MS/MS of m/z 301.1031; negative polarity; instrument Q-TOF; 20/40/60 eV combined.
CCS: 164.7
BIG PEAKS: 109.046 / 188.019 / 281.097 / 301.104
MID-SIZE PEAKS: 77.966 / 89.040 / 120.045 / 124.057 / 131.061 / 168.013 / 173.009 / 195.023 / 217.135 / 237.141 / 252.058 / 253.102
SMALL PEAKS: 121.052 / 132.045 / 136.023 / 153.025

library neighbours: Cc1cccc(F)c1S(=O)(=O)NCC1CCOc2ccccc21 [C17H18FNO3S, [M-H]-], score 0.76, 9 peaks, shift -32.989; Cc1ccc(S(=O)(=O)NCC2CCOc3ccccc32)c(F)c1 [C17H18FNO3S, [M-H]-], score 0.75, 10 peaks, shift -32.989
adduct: [M-H]-
candidate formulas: C13H19FN2O3S (+1.1 ppm), C11H21F2O5P (+3.0 ppm), C15H20ClFO3 (+6.2 ppm), C13H19F5S (-7.9 ppm); 50 CHNOPSFCl formulas within 10 ppm
formula: C13H19FN2O3S
neutral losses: FH (hydrogen fluoride) to 281.097
smiles: C(CC)(CC)(NS(=O)(=O)c1c(C)cccc1F)C(N)=O
